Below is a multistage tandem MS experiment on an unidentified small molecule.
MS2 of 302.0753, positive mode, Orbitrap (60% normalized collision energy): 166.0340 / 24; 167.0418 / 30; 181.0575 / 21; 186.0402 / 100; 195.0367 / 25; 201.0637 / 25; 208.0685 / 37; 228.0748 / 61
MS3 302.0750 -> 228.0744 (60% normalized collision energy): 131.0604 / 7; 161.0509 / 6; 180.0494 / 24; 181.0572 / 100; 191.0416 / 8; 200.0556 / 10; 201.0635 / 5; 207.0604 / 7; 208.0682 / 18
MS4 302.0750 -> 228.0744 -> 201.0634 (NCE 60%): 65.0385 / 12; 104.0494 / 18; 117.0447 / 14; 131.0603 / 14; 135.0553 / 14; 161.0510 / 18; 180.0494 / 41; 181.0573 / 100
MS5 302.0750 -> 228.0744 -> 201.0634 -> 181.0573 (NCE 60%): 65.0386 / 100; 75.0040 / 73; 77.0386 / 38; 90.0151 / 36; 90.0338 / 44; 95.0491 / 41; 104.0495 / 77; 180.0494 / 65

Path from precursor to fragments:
C12H11F3N3O3+ -(C2H2O3)-> C10H9F3N3+ -(CHN)-> C9H8F3N2+ -(FH)-> C9H7F2N2+
Adduct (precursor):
[M+H]+
MolecularFormula:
C12H10F3N3O3
Inferred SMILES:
CC(NC(=O)c1ccn2cc(C(F)(F)F)nc2c1)C(=O)O
